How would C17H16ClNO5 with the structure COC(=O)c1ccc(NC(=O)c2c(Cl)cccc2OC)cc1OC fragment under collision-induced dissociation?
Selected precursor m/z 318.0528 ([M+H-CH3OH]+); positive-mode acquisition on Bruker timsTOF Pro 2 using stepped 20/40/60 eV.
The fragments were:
77.040(8) 125.985(18) 169.006(100) 194.096(11)
CCS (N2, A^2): 171.3
